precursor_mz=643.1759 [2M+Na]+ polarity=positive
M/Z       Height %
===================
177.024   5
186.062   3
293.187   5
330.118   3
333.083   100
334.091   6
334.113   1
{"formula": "C13H18N4OS2", "groups": "urea; thiazole", "smiles": "CCC(NC(=O)NCc1csc(C)n1)c1nc(C)cs1", "name": "1-[1-(4-methyl-1,3-thiazol-2-yl)propyl]-3-[(2-methyl-1,3-thiazol-4-yl)methyl]urea", "instrument": "Bruker timsTOF Pro 2", "collision_energy": "20/40/60 eV combined", "ccs": "243.0"}
